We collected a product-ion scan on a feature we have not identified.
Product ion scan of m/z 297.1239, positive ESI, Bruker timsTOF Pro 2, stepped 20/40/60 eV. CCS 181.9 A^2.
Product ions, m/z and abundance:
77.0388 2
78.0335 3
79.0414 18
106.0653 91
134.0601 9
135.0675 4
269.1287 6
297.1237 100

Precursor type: [M+H]+
Formula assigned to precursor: C17H17N2O3+
Label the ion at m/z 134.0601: C8H8NO+
Neutral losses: CO (carbon monoxide) to 269.1287
Neutral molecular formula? C17H16N2O3
Contained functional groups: ester; lactam; benzene ring; pyridine
Output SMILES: CCc1cnccc1C(=O)Oc1ccc2c(c1)NC(=O)CC2
